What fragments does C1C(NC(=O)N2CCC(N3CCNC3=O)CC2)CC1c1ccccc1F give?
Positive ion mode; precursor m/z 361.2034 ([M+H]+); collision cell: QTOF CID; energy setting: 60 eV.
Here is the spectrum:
80.0502,10
82.0657,11
84.0813,19
87.0557,47
109.0452,16
125.0714,100
153.1028,7
168.0771,10
Ion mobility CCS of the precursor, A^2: 189.2
